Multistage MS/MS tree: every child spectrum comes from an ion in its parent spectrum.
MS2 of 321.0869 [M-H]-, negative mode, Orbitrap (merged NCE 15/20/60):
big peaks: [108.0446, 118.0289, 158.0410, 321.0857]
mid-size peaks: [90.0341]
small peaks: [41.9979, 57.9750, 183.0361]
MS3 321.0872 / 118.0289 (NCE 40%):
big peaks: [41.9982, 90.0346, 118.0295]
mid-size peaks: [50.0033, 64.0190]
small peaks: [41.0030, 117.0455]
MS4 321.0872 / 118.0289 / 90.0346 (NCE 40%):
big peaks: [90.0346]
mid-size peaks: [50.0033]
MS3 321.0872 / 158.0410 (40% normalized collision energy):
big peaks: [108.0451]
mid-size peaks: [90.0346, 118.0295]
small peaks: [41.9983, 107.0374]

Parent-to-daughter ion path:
C16H15F2N2OS-, minus C9H11F2NS gives C7H4NO-, minus CO gives C6H4N-
Formula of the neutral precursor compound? C16H16F2N2OS
Structure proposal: C(F)(F)Oc1ccccc1NC(=S)NCCc1ccccc1
